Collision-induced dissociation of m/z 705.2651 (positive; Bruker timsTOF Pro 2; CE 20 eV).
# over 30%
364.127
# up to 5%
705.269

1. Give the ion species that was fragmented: [2M+Na]+
2. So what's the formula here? C18H19N3O4
